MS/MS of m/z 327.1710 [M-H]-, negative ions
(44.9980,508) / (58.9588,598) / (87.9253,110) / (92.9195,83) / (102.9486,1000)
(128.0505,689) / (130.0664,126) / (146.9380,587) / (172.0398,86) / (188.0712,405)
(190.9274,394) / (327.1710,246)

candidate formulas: C15H28F3O2P (+1.1 ppm), C19H24N2O3 (-1.3 ppm), C13H25N6O2P (+1.9 ppm), C14H24F4N2O2 (+2.7 ppm); 19 CHNOPSFCl formulas within 5 ppm
formula: C19H24N2O3
smiles: COC(=O)c1cn(CC(=O)NC2CCCCCC2)c2ccccc12
instrument: Orbitrap ID-X, MSn scans merged into one pseudo-MS2
collision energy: merged NCE 20/30/40/60
